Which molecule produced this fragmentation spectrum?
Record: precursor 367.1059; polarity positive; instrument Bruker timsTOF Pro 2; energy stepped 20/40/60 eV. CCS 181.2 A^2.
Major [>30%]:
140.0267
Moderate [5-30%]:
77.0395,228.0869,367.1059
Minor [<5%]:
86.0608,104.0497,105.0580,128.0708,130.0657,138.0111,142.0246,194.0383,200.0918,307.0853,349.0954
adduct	[M+H]+
formula	C17H19ClN2O5
smiles	O=C(O)CC1CN(C(=O)C2CC(=O)N(c3ccccc3Cl)C2)CCO1
